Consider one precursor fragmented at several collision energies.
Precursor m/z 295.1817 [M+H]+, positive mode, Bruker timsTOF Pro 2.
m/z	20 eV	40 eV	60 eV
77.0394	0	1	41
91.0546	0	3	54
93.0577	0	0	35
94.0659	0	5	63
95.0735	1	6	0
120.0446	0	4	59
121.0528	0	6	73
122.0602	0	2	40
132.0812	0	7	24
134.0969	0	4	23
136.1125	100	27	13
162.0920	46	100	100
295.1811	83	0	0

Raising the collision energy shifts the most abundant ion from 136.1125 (C9H14N+) to 162.0920 (C10H12NO+).
1. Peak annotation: 162.0920 C10H12NO+; 136.1125 C9H14N+; 134.0969 C9H12N+; 132.0812 C9H10N+; 122.0602 C7H8NO+; 121.0528 C7H7NO+; 120.0446 C7H6NO+; 94.0659 C6H8N+
2. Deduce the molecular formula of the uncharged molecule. C19H22N2O
3. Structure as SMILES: Cc1cc(C(=O)Nc2ccc3c(c2)CCC3)c(C)n1C1CC1
